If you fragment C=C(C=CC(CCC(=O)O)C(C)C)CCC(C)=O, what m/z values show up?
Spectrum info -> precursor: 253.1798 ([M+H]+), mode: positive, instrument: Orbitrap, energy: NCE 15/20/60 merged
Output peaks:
moderate, 5-30%:
55.054 [C4H7+], 91.054 [C7H7+], 93.070 [C7H9+], 105.070 [C8H9+], 107.085 [C8H11+], 159.117 [C12H15+], 199.148, 253.180 [C15H25O3+]
intense, >30%:
43.018 [C2H3O+], 67.054 [C5H7+], 79.054 [C6H7+], 81.070 [C6H9+], 85.065 [C5H9O+], 109.101 [C8H13+], 119.085 [C9H11+], 121.101 [C9H13+], 127.075 [C7H11O2+], 175.148 [C13H19+], 217.159 [C15H21O+], 235.170 [C15H23O2+]
